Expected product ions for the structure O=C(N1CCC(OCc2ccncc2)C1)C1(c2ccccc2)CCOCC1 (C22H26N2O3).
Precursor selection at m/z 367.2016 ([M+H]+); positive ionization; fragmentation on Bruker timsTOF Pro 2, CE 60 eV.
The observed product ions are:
strong (>30%): 131.0861 [C10H11+] 128.0628 [C10H8+] 117.0708 [C9H9+] 105.0706 [C8H9+] 103.0554 [C8H7+] 91.0553 [C7H7+]
medium (5-30%): 143.0863 [C11H11+] 116.0626 [C9H8+] 115.0548 [C9H7+] 109.0528 [C6H7NO+] 108.0453 [C6H6NO+]
